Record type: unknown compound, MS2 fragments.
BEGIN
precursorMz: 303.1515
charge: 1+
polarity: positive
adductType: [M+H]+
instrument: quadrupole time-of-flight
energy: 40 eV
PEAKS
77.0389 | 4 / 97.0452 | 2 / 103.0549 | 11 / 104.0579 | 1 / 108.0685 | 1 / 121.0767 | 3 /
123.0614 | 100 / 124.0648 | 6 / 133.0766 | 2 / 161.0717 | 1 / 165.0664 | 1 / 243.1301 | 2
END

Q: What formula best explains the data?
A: C17H19FN2O2
Q: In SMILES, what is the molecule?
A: COCC(=O)Nc1cccc(NCc2cc(F)ccc2C)c1
